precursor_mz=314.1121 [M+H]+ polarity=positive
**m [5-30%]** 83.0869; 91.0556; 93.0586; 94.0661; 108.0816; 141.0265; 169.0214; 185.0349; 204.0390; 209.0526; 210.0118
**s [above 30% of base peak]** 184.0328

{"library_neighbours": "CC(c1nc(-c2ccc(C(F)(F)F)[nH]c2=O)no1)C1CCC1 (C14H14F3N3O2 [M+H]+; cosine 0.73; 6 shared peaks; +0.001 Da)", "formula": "C14H14F3N3O2", "fragments": "210.0118 C8H2F2N3O2+; 204.0390 C7H5F3N3O+; 83.0869 C6H11+", "smiles": "CC(Cc1nc(-c2ccc(C(F)(F)F)[nH]c2=O)no1)C1CC1", "instrument": "Bruker timsTOF Pro 2", "collision_energy": "40 eV", "ccs": "167.4"}
